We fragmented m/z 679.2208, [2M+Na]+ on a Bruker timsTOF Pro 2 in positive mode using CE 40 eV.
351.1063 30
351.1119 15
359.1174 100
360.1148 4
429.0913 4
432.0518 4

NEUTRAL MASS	328.1147
FORMULA	C14H15F3N4O2
